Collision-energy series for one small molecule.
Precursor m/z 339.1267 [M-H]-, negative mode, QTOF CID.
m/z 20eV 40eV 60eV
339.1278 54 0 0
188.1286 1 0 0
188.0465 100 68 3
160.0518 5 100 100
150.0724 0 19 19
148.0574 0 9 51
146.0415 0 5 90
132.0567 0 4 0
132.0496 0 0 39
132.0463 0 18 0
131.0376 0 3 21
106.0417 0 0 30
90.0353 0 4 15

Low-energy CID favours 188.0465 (C9H6N3O2-), whereas high-energy CID favours 160.0518 (C8H6N3O-).
fragments	188.0465 C9H6N3O2-, 160.0518 C8H6N3O-, 150.0724 C9H9FN-, 148.0574 C9H7FN-, 146.0415 C9H5FN-, 90.0353 C6H4N-
formula	C18H17FN4O2
smiles	Cc1[nH]c2ccnn2c(=O)c1CC(=O)N1CCCc2ccc(F)cc21
